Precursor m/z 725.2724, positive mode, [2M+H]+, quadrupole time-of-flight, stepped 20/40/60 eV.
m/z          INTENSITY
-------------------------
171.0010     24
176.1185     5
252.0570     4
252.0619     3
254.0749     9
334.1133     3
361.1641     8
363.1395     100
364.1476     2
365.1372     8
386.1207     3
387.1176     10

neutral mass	362.1310
formula	C18H20ClFN4O
smiles	Cc1ccc(C(=O)N2CCC(n3ncc4c3CNC4)CC2)c(F)c1Cl
